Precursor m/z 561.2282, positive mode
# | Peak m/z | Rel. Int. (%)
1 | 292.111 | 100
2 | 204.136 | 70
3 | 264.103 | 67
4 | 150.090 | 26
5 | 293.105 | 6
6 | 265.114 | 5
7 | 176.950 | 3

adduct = [2M+Na]+
formula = C12H19N3O2S
precursor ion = C24H38N6NaO4S2+
smiles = CCc1nnsc1C(=O)N(CC)CC1CCOC1
instrument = Bruker timsTOF Pro 2
collision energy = stepped 20/40/60 eV
ccs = 225.0
